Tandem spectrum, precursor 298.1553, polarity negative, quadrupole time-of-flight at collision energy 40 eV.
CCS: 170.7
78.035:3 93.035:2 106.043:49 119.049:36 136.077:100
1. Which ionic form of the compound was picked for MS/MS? [M-H]-
2. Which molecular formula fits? C17H21N3O2
3. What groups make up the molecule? phenol; urea; benzene ring; pyridine
4. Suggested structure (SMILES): CCC(NC(=O)NCCc1ccc(O)cc1)c1ccncc1
